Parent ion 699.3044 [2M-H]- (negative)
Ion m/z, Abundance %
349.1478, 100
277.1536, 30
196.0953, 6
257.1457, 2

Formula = C17H20F2N4O2
Fragments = 349.1478 C17H19F2N4O2-
Instrument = Bruker timsTOF Pro 2
Collision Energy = 40 eV
Ccs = 247.6
